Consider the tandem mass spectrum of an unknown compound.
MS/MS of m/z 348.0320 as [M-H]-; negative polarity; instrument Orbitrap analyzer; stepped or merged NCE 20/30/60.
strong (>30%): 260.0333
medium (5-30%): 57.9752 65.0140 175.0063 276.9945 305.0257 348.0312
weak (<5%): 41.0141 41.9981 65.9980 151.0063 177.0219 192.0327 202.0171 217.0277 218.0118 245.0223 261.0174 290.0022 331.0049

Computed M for [M-H]-: 348.0320 + 1.0073 = 349.0393
Formula: C14H12ClN5O2S, -2.1 ppm, RDBE 11 (one of 58 candidates at 5 ppm).
Formulas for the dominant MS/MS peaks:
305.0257 C13H10ClN4OS-, loss of isocyanic acid (CHNO)
276.9945 C11H6ClN4OS-, loss of C3H5NO
217.0277 C10H6ClN4-, loss of C4H5NO2S
57.9752 CNS-, loss of C13H11ClN4O2
41.9981 CNO-, loss of C13H11ClN4OS; cyanate
Interpreted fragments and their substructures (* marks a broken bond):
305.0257 *C(C)Sc1nc2c(cnn2-c2cccc(Cl)c2)c(=O)[nH]1
276.9945 *Sc1nc2c(cnn2-c2cccc(Cl)c2)c(=O)[nH]1
Compound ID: HS38; molecular formula C14H12ClN5O2S; SMILES CC(Sc1nc2c(cnn2-c2cccc(Cl)c2)c(=O)[nH]1)C(N)=O
Heads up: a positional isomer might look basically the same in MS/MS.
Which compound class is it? Organoheterocyclic compounds > Azoles > Pyrazoles
